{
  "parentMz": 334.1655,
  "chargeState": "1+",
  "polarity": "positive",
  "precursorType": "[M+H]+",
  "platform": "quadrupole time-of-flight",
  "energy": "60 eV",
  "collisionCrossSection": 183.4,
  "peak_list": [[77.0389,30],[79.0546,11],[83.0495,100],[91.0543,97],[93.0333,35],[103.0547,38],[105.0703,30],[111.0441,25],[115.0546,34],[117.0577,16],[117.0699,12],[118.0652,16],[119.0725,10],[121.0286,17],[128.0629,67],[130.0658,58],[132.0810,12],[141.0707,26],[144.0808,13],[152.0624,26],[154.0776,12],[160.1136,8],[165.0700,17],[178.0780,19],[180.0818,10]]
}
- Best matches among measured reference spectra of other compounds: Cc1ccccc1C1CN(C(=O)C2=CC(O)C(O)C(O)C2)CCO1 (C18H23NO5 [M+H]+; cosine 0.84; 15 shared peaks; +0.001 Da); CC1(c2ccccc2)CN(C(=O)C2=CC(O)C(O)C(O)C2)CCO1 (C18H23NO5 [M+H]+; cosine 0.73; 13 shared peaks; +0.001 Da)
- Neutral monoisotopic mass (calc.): 333.1576
- Neutral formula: C18H23NO5
- Precursor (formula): C18H24NO5+
- What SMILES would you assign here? CC1CN(C(=O)C2=CC(O)C(O)C(O)C2)CC(c2ccccc2)O1
